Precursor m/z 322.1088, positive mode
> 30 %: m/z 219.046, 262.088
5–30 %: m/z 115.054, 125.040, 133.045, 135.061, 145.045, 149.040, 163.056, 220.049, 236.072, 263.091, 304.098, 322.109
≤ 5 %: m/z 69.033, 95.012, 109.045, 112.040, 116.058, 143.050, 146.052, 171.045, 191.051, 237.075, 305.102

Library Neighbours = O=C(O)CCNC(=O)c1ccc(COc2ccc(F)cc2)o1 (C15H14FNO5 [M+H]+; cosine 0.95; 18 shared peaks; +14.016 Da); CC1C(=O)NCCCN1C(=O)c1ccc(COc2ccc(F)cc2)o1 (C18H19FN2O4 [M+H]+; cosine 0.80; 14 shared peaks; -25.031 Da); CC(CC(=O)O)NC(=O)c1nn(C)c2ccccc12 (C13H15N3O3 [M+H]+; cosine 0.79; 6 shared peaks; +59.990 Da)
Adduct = [M+H]+
Neutral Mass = 321.1013
Candidate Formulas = C16H16FNO5 (+0.8 ppm), C11H19F4NO3S (-2.0 ppm), C9H21F2N3O3S2 (+7.1 ppm); 59 CHNOPSFCl formulas within 10 ppm
Formula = C16H16FNO5
Diagnostic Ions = 109.045 = fluorobenzyl
Smiles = CC(CC(=O)O)NC(=O)c1ccc(COc2ccc(F)cc2)o1
Instrument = Bruker timsTOF Pro 2
Collision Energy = stepped 20/40/60 eV
Ccs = 174.5
